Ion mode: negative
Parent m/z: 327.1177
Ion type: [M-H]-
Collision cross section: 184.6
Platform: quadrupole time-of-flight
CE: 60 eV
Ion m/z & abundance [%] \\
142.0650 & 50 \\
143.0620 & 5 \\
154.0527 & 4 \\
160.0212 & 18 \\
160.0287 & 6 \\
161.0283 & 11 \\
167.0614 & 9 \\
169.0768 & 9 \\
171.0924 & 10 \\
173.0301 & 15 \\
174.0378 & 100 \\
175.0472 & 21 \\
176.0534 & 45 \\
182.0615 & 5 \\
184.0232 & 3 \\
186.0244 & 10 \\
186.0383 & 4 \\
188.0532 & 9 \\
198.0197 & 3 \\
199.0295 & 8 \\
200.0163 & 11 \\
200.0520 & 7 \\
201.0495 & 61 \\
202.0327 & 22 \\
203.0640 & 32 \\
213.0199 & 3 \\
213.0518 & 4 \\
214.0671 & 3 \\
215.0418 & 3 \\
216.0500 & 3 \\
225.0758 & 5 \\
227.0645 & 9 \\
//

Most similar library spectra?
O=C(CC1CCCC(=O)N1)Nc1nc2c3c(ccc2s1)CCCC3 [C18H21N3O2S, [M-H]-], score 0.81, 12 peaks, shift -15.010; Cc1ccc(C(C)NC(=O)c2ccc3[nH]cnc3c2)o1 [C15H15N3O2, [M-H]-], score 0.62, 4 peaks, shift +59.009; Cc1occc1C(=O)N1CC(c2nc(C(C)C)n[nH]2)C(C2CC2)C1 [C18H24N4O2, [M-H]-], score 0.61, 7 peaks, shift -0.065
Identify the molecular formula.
C18H20N2O2S
Precursor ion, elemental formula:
C18H19N2O2S-
Which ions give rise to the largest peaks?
201.0495 C11H9N2S-; 176.0534 C10H10NS-; 174.0378 C10H8NS-
Compound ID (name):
N-{6H,7H,8H,9H-naphtho[1,2-d][1,3]thiazol-2-yl}-5-oxaspiro[2.4]heptane-1-carboxamide
In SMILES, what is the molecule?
O=C(Nc1nc2c3c(ccc2s1)CCCC3)C1CC12CCOC2
